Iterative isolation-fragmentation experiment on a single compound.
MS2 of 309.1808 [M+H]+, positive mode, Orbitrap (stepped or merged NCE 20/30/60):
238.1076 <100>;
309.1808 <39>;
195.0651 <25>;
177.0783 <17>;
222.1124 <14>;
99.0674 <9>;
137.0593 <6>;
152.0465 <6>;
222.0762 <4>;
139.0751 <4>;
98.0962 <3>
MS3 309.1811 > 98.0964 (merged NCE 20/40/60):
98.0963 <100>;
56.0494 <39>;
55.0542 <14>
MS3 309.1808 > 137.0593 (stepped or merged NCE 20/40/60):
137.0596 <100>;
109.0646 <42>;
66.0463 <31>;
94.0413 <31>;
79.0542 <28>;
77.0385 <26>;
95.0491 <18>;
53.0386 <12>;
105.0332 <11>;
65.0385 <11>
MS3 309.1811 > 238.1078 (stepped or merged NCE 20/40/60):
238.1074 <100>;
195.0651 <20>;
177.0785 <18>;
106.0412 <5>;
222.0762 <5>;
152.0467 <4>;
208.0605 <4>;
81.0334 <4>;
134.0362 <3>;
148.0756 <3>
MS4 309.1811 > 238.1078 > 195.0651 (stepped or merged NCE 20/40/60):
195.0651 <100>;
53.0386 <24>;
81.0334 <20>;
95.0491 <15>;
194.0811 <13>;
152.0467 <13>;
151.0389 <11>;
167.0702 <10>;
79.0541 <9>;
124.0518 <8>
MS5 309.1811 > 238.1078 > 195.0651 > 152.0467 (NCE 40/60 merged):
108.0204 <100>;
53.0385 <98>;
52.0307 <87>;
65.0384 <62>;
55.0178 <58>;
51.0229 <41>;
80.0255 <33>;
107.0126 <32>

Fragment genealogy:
C16H25N2O4+ -(C10H13NO4)-> C6H12N+
C16H25N2O4+ -(C8H16N2O2)-> C8H9O2+
C16H25N2O4+ -(C4H9N)-> C12H16NO4+ -(C2H5N)-> C10H11O4+ -(C2H3O)-> C8H8O3+
{"formula": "C16H24N2O4", "smiles": "C1CCCN1CCNC(=O)c1cc(OC)c(OC)c(OC)c1"}
